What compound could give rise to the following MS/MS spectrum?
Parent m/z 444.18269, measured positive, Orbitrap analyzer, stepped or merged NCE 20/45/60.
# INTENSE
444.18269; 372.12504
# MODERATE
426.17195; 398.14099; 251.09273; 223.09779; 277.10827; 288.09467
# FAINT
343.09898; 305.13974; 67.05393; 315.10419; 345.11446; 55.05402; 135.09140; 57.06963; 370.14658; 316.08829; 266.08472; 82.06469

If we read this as [M+H]+, the neutral should be 444.18269 - 1.0073 = 443.1754 Da.
Mass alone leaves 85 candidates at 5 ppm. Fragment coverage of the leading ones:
C21H27F2NO7 -0.3 ppm, 92%
C25H22FN5O2 -0.8 ppm, 100%
C16H24F2N9O2P -1.0 ppm, 100%
C18H27F5N3O2P -1.6 ppm, 96%
C28H21N5O +1.8 ppm, 96%
Tied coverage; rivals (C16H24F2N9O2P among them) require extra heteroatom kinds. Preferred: C25H22FN5O2, -0.8 ppm, RDBE 17.
Assign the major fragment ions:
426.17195 C25H21FN5O+, loss of water (H2O)
398.14099 C23H17FN5O+, loss of C2H6O
372.12504 C21H15FN5O+, loss of C4H8O
343.09898 C20H12FN4O+, loss of C5H11NO
305.13974 C18H17N4O+, loss of C7H6FNO
277.10827 C16H13N4O+, loss of C9H10FNO
251.09273 C14H11N4O+, loss of C11H12FNO
223.09779 C13H11N4+, loss of C12H12FNO2
67.05393 C5H7+, loss of C20H16FN5O2
Interpreted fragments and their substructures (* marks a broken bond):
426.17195 *C1CCN(c2nccc3c(-c4ccc5c(c4)CC(=O)N5)c(-c4ccc(F)cc4)nn23)CC1
343.09898 *c1nccc2c(-c3ccc4c(c3)CC(=O)N4)c(-c3ccc(F)cc3)nn12
251.09273 *c1nn2c(*)nccc2c1-c1ccc2c(c1)CC(=O)N2
Our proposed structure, O=C1Cc2cc(-c3c(-c4ccc(F)cc4)nn4c(N5CCC(O)CC5)nccc34)ccc2N1, matches the formula C25H22FN5O2.
